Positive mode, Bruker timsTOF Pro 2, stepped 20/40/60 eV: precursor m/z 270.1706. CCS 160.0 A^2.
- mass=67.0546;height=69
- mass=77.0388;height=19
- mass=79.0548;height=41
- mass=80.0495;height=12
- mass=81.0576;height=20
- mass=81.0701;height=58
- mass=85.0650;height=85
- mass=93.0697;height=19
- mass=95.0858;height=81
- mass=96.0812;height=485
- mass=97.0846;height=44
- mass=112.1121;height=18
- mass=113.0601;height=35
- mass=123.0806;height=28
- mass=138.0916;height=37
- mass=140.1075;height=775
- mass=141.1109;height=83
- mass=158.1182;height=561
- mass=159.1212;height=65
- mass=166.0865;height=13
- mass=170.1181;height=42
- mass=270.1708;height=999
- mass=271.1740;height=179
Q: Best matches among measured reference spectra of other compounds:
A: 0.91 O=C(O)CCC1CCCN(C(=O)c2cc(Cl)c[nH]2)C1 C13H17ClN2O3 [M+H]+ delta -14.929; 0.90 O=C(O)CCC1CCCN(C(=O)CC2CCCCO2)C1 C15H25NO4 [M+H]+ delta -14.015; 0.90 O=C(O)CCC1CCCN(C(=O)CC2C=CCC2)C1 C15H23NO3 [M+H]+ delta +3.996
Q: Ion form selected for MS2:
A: [M+H]+
Q: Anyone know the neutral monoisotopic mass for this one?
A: 269.1627
Q: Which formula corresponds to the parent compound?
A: C14H23NO4
Q: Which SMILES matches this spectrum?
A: O=C(O)CCC1CCCN(C(=O)C2CCCOC2)C1
